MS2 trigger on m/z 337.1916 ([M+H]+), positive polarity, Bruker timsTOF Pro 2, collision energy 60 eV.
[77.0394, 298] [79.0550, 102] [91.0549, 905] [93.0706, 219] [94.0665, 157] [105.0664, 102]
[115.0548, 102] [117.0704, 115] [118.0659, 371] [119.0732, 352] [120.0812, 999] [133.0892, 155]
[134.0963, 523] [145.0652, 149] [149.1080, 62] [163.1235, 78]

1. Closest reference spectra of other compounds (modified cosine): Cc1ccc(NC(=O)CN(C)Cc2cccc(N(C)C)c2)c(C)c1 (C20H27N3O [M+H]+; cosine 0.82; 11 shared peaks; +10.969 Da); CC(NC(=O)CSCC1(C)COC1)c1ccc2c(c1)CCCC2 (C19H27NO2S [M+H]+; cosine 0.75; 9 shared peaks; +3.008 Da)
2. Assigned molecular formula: C21H24N2O2
3. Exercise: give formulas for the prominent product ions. 134.0963 C9H12N+; 133.0892 C9H11N+; 120.0812 C8H10N+; 119.0732 C8H9N+; 118.0659 C8H8N+; 93.0706 C7H9+; 91.0549 C7H7+; 77.0394 C6H5+
4. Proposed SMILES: CC(C(=O)N(C)Cc1cccc(N(C)C)c1)c1cc2ccccc2o1
